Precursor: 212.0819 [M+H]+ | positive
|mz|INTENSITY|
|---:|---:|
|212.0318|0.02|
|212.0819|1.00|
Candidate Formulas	C12H9N3O (+0.3 ppm)
Formula	C12H9N3O
Instrument	Orbitrap ID-X
Collision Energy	NCE 20
